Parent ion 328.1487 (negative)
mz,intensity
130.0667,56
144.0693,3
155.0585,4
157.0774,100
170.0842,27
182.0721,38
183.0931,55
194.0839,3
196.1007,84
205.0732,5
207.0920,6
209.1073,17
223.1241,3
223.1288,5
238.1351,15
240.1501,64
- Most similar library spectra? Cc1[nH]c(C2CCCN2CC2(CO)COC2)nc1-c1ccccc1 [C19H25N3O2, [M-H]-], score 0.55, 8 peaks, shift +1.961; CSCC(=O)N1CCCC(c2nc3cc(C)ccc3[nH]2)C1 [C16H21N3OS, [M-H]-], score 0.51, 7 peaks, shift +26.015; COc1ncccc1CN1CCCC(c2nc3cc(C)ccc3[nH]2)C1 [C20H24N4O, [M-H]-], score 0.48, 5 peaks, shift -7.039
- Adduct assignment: [M-H]-
- Give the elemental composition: C18H23N3OS
- Assign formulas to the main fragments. 240.1501 C15H18N3-; 196.1007 C13H12N2-; 183.0931 C12H11N2-; 182.0721 C11H8N3-; 157.0774 C10H9N2-
- Substructures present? amide; thioether; benzene ring; piperidine; imidazole
- Which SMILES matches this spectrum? C1CCCN(C(=O)CSC)C1c1nc(-c2ccc(C)cc2)c[nH]1
- Instrument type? Bruker timsTOF Pro 2
- Which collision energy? 60 eV
- CCS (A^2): 186.3
